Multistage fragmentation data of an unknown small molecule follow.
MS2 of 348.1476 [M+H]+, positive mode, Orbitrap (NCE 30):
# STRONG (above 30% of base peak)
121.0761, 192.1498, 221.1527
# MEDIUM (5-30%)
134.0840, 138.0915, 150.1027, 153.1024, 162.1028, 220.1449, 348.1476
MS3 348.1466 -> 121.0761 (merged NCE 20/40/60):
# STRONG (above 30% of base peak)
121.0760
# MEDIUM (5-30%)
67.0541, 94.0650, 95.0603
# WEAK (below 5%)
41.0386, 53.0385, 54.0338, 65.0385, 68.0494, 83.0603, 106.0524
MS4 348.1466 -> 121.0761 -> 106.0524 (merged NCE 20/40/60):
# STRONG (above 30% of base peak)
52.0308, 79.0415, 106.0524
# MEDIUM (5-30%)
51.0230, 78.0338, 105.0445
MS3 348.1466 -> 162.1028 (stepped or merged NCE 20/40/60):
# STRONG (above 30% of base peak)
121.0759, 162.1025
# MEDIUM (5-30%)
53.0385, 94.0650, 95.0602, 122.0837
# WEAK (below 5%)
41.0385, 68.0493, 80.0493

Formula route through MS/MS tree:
C18H23ClN3O2+ -(C11H14ClNO2)-> C7H9N2+ -(CH3)-> C6H6N2+
C18H23ClN3O2+ -(C9H11ClO2)-> C9H12N3+
1. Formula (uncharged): C18H22ClN3O2
2. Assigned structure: c1(OC(C)(C)C(=O)N2CC(Cn3cc(C)cn3)C2)ccc(Cl)cc1
